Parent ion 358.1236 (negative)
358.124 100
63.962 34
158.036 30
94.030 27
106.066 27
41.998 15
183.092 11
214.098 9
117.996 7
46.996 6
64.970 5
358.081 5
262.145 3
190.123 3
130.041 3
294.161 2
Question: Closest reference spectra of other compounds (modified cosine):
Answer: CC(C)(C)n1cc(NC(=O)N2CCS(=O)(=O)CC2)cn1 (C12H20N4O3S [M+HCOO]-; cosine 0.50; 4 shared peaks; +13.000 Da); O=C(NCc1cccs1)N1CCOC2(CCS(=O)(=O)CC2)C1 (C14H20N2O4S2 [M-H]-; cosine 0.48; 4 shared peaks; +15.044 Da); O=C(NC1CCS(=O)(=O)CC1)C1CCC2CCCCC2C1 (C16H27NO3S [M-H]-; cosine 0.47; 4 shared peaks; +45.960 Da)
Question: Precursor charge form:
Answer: [M-H]-
Question: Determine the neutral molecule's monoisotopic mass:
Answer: 359.1304
Question: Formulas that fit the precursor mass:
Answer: C18H21N3O3S (+1.4 ppm), C10H25N5O5S2 (+3.2 ppm), C12H24Cl2FN5O2 (+4.9 ppm); 39 CHNOPSFCl formulas within 5 ppm
Question: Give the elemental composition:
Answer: C18H21N3O3S
Question: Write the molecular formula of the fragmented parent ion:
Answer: C18H20N3O3S-
Question: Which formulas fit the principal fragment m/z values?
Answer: 106.066 C7H8N-, 63.962 O2S-, 41.998 CNO-
Question: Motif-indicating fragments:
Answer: 41.998 = cyanate
Question: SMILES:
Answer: CN(c1ccccc1)c1ccc(C(=O)NC2CCS(=O)(=O)CC2)cn1
Question: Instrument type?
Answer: Orbitrap ID-X, MSn scans merged into one pseudo-MS2
Question: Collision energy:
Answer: NCE 20/40/45/60 merged
